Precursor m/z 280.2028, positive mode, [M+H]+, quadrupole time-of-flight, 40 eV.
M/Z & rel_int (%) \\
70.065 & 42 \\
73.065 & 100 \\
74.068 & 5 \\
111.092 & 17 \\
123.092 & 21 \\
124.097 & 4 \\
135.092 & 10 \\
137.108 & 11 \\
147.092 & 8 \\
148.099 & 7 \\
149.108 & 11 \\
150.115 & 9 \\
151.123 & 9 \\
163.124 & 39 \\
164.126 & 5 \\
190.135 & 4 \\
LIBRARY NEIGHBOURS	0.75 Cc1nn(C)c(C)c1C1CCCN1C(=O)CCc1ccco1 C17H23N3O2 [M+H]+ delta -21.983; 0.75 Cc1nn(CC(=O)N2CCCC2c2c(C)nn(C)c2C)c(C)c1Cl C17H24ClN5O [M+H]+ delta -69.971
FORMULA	C15H25N3O2
PRECURSOR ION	C15H26N3O2+
SMILES	COC(C)(C)C(=O)N1CCCC1c1c(C)nn(C)c1C
